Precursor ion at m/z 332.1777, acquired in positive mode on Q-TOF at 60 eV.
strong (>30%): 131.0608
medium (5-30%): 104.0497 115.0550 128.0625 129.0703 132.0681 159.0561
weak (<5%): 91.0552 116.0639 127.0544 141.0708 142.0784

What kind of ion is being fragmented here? [M+H]+
Q: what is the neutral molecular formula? C21H21N3O
Compound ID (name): N-({2',3'-dihydrospiro[cyclopropane-1,1'-inden]-3-yl}methyl)-2-{1H-pyrrolo[2,3-b]pyridin-3-yl}acetamide
Can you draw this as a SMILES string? O=C(Cc1c[nH]c2ncccc12)NCC1CC12CCc1ccccc12
